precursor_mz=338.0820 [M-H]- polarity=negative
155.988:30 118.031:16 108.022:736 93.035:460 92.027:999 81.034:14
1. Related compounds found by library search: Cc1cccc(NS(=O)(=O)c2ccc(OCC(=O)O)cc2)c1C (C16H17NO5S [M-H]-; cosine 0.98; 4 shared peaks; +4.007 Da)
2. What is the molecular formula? C14H17N3O5S
3. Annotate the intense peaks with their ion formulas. 93.035 C6H5O-
4. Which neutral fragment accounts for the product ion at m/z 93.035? C8H11N3O4S
5. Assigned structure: CC(C)n1ccc(NS(=O)(=O)c2ccc(OCC(=O)O)cc2)n1
6. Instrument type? Bruker timsTOF Pro 2
7. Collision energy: 60 eV
8. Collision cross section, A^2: 170.1
